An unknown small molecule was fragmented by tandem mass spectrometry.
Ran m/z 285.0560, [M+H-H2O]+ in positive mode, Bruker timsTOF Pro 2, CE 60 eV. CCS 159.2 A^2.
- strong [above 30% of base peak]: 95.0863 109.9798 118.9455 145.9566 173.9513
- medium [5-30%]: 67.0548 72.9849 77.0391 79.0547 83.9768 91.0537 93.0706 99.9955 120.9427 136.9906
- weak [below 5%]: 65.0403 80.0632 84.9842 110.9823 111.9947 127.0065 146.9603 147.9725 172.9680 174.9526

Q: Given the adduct [M+H-H2O]+, what is the neutral mass? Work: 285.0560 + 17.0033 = 302.0593 Da.
Mass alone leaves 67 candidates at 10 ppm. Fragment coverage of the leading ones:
C7H13F2N4O5P +0.4 ppm, 77%
C13H16Cl2N2O2 +1.3 ppm, 97%
C12H16ClN2O3P +1.9 ppm, 97%
Tie-break: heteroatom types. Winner C13H16Cl2N2O2 (+1.3 ppm, RDBE 6); runner-up C12H16ClN2O3P needs more element kinds.
Product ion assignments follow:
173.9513 C6H2Cl2NO+, loss of C7H13N
145.9566 C5H2Cl2N+, loss of C8H13NO
109.9798 C5HClN+, loss of C8H14ClNO
95.0863 C7H11+, loss of C6H4Cl2N2O
93.0706 C7H9+, loss of C6H6Cl2N2O
79.0547 C6H7+, loss of C7H8Cl2N2O
67.0548 C5H7+, loss of C8H8Cl2N2O
Parts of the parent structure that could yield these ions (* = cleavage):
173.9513 *C(=O)c1c(Cl)cncc1Cl
145.9566 *c1c(Cl)cncc1Cl
95.0863 *CC1(*)CCCCC1
93.0706 *CC1(*)CCCCC1
Answer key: 3,5-dichloro-N-[(1-hydroxycyclohexyl)methyl]pyridine-4-carboxamide (C13H16Cl2N2O2); SMILES O=C(NCC1(O)CCCCC1)c1c(Cl)cncc1Cl
